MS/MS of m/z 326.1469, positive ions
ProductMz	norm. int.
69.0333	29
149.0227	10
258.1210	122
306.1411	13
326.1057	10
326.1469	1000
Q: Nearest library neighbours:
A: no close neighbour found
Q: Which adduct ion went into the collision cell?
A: [M+H]+
Q: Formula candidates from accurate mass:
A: C10H20FN5O6 (-0.4 ppm), C19H17F2N3 (+1.8 ppm), C16H18F3N3O (-1.8 ppm), C11H24N3O6P (-2.0 ppm); 18 CHNOPSFCl formulas within 5 ppm
Q: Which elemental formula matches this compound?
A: C16H18F3N3O
Q: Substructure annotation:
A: amide; pyridine; pyrrolidine; trifluoromethyl
Q: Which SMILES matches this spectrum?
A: O=C(C1CC1)N1CCC2CN(c3ccc(C(F)(F)F)cn3)CC21
Q: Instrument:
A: Orbitrap ID-X
Q: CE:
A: NCE 20%
